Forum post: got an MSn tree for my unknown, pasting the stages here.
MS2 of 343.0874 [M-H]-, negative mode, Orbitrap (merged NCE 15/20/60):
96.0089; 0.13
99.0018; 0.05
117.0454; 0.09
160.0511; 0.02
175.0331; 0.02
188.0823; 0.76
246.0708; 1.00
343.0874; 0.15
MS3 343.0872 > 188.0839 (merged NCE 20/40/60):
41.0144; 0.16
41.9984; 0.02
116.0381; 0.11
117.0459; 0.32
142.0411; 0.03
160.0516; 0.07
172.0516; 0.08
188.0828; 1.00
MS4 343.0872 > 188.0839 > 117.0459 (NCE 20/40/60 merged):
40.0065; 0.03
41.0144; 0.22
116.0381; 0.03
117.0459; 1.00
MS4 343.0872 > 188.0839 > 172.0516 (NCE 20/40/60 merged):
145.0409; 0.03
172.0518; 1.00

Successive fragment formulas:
C16H15N4O3S- -(C6H5NO2S)-> C10H10N3O- -(CH4)-> C9H6N3O-
Question: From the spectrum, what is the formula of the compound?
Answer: C16H16N4O3S
Question: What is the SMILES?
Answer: CCN(C(=O)c1cccc(Nc2nccs2)c1)C1CC(=O)NC1=O
